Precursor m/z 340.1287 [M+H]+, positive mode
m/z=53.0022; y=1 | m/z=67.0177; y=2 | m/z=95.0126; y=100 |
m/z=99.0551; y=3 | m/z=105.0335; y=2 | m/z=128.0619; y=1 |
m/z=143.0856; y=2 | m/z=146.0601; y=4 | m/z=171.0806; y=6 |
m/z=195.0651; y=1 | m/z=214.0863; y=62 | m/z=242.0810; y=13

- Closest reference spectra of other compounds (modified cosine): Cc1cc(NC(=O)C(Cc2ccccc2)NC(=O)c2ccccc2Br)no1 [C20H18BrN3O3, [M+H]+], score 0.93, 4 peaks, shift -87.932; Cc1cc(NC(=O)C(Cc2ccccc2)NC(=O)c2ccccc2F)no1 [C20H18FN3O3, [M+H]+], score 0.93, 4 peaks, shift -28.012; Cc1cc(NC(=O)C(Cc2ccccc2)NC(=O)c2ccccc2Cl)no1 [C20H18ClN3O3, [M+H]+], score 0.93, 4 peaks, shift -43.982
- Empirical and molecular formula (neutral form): C18H17N3O4
- Annotate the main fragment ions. 242.0810 C14H12NO3+, 214.0863 C13H12NO2+, 146.0601 C9H8NO+, 95.0126 C5H3O2+
- Structure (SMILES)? Cc1cc(NC(=O)C(Cc2ccccc2)NC(=O)c2ccco2)no1
- Instrument: Orbitrap ID-X, MSn scans merged into one pseudo-MS2
- Collision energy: stepped or merged NCE 15/20/40/60
